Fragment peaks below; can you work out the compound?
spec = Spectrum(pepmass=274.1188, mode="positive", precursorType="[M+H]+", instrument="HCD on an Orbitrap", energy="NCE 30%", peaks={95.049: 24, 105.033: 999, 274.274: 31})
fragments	105.033 C7H5O+
formula	C14H15N3O3
groups	amide; benzene ring; piperidine
smiles	O=C(c1ccccc1)N1CCC(c2n[nH]c(=O)o2)CC1
